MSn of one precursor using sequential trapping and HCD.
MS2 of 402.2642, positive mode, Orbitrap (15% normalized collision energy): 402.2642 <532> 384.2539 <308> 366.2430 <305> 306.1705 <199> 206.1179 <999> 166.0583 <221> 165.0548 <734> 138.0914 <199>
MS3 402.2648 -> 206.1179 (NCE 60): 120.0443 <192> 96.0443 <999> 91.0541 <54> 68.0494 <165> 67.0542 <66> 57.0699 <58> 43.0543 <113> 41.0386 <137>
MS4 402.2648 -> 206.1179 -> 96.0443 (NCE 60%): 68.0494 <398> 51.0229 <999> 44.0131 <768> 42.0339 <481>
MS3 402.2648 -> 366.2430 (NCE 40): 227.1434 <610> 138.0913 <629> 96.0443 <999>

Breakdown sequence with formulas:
C24H36NO4+ -(H4O2)-> C24H32NO2+
What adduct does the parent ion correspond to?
[M+H-H2O]+
So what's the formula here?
C24H37NO5
Any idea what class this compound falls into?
Cytochalasans / Aspochalasins
Biosynthetic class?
Alkaloids > Pseudoalkaloids > Cytochalasan alkaloids
Compound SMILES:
CC1=CC2C=C(C)C(C)C3C(CC(C)C)NC(=O)C23C(=O)CC(O)C(O)C(O)CC1
Genus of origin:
Aspergillus
